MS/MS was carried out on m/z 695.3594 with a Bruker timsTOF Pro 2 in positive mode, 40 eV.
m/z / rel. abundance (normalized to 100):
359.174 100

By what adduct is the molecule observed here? [2M+Na]+. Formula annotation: C21H24N2O2. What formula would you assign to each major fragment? 359.174 C21H24N2NaO2+.
